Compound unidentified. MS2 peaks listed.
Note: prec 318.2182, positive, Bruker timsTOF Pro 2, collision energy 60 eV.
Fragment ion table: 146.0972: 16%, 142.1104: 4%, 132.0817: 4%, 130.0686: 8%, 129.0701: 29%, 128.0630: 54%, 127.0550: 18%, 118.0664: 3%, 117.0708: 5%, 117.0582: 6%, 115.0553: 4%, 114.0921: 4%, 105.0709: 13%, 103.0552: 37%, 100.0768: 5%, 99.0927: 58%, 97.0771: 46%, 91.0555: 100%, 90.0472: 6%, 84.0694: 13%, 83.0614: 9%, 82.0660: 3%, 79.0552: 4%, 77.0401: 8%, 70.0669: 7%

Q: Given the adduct [M+H]+, what is the neutral mass? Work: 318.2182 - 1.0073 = 317.2109 Da.
12 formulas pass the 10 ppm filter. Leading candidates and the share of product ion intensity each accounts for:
C18H27N3O2 +1.9 ppm, 95%
C11H24FN9O +6.7 ppm, 72%
C13H25F2N7 -9.5 ppm, 74%
C16H26F3N3 +9.6 ppm, 66%
A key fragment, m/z 100.0768, matches C5H10NO+ derived from C18H27N3O2 and has no counterpart in C13H25F2N7.
Assigned: C18H27N3O2; ppm error +1.9; rings + double bonds 7.
Assign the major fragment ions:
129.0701 C10H9+, loss of C8H19N3O2
128.0630 C10H8+, loss of C8H20N3O2
127.0550 C10H7+, loss of C8H21N3O2
103.0552 C8H7+, loss of C10H21N3O2
99.0927 C5H11N2+, loss of C13H17NO2
97.0771 C5H9N2+, loss of C13H19NO2
91.0555 C7H7+, loss of C11H21N3O2; benzyl/tropylium
Fragment-to-structure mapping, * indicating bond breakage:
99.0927 *CN1CCN(*)CC1
97.0771 *CN1CCN(*)CC1
91.0555 *C(*)c1ccccc1
Everything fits N-cyclopropyl-2-[4-(2-methoxyethyl)piperazin-1-yl]-2-phenylacetamide, C18H27N3O2, SMILES COCCN1CCN(C(C(=O)NC2CC2)c2ccccc2)CC1.
